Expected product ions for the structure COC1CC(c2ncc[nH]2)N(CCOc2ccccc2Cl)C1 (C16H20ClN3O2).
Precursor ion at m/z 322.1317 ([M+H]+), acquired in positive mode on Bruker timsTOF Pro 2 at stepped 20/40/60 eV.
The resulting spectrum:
322.133 0.11; 254.095 1.00; 222.069 0.26; 96.082 0.06; 94.066 0.18
